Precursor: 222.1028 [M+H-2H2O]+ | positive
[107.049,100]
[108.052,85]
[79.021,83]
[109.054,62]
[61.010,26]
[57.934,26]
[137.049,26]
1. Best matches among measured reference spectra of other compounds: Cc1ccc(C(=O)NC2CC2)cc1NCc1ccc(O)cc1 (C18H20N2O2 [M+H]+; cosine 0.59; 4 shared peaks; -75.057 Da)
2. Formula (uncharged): C14H15N3O2
3. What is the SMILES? Cc1cccc(-c2nnc3n2CC(C(=O)O)CC3)c1
4. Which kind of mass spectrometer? Orbitrap ID-X
5. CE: NCE 60
